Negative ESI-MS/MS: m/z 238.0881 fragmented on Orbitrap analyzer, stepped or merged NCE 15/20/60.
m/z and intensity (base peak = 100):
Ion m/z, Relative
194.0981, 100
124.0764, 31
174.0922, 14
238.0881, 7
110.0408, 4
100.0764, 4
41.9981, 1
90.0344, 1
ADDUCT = [M-H]-
FORMULA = C12H14FNO3
SMILES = CC(C)(C)C(=O)Nc1ccc(F)c(C(=O)O)c1
